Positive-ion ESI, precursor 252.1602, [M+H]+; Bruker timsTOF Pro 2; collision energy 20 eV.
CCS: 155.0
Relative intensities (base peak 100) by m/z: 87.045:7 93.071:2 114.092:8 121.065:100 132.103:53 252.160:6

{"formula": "C14H21NO3", "smiles": "CCN(CCCC(=O)O)C(C)c1cccc(O)c1"}
